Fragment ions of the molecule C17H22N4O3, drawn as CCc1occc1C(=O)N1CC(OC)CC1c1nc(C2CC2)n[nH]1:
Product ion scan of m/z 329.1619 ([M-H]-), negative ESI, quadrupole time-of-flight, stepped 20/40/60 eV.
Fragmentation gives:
138.0558	15	C7H8NO2-
146.0721	7	C8H8N3-
148.0880	19	C8H10N3-
158.0722	9	C9H8N3-
175.0988	4	C9H11N4-
190.0983	3	C10H12N3O-
297.1365	40	C16H17N4O2-
329.1626	100	C17H21N4O3-
Ion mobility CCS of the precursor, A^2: 183.3
